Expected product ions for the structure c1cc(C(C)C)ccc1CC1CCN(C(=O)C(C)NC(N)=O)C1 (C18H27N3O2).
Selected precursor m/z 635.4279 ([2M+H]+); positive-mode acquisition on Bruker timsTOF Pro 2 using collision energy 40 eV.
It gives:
- 204.176 (292)
- 275.212 (999)
- 301.192 (237)
- 318.219 (116)
